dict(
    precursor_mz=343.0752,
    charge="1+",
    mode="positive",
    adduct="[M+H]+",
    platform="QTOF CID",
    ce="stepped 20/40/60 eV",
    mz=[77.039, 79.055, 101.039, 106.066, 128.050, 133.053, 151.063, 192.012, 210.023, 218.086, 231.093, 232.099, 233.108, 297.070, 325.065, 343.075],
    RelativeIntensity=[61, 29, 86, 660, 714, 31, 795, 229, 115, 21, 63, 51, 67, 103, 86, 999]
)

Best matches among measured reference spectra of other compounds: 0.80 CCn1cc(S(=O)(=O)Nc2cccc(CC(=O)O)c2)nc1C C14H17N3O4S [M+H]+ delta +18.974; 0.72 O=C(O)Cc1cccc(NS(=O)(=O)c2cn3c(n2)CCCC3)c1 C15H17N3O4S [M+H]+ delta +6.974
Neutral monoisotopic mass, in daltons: 342.0674
Neutral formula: C17H14N2O4S
Telltale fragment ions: 77.039 = phenyl
Canonical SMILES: O=C(O)Cc1cccc(NS(=O)(=O)c2cccc3cccnc23)c1
